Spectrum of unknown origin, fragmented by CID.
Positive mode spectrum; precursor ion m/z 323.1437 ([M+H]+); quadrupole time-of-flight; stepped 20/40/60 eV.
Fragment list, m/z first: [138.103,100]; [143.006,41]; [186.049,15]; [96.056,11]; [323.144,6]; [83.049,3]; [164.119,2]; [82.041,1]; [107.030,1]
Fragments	186.049 C9H10ClFN+, 143.006 C7H5ClF+, 138.103 C7H12N3+, 96.056 C4H6N3+, 83.049 C3H5N3+
Formula	C16H20ClFN4
Rdbe	8
Name	[(2-chloro-6-fluorophenyl)methyl][(1R)-1-{5H,6H,7H,8H,9H-[1,2,4]triazolo[4,3-a]azepin-3-yl}ethyl]amine
Smiles	CC(NCc1c(F)cccc1Cl)c1nnc2n1CCCCC2
